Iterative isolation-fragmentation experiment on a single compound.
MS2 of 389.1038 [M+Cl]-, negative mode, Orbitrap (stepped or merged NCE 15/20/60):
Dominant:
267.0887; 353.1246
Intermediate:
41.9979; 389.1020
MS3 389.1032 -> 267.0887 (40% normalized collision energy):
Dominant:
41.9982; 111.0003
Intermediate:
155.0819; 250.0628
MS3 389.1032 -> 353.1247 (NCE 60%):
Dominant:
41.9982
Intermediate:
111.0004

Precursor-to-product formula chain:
C17H23Cl2N2O4- -(C4H7ClO2)-> C13H16ClN2O2-
C17H23Cl2N2O4- -(ClH)-> C17H22ClN2O4-
Question: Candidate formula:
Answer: C17H23ClN2O4
Question: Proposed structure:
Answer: C(=O)(NCCC(=O)OC)C(CC(C)C)NC(=O)c1ccc(Cl)cc1
